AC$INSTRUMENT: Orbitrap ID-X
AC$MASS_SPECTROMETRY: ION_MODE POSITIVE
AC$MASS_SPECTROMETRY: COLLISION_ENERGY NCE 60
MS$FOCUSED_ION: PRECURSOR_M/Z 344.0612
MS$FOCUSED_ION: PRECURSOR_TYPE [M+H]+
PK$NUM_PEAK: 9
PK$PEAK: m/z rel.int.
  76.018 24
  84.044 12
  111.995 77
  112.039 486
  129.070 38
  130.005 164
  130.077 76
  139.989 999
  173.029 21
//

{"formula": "C17H14ClN3OS", "smiles": "Cc1ccc(-c2csc(NC(=O)c3cccnc3Cl)n2)c(C)c1"}
